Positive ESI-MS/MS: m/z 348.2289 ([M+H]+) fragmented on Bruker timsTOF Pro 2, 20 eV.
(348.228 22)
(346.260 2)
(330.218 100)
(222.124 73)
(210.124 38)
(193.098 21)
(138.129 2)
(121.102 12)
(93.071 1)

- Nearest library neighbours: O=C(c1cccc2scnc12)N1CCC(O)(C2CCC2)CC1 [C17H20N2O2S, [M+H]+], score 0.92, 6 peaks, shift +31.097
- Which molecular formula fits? C19H29N3O3
- In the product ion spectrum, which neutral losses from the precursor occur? H2O (water) to 330.218
- So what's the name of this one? 5-(4a-hydroxy-decahydroisoquinoline-2-carbonyl)-2-tert-butyl-6-methyl-3,4-dihydropyrimidin-4-one
- Resolved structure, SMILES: Cc1nc(C(C)(C)C)[nH]c(=O)c1C(=O)N1CCC2(O)CCCCC2C1
